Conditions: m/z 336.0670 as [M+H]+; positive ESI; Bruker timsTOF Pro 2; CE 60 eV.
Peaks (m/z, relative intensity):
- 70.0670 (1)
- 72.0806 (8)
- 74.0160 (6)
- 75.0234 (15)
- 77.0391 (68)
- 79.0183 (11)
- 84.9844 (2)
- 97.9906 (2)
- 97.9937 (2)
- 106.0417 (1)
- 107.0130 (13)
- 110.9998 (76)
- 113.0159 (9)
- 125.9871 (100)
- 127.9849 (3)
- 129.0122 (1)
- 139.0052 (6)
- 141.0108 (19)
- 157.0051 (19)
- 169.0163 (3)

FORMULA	C13H18ClNO5S
GROUPS	carboxylic acid; methoxy; sulfonamide; benzene ring; aryl chloride
SMILES	CCN(C(C)CC(=O)O)S(=O)(=O)c1ccc(OC)c(Cl)c1
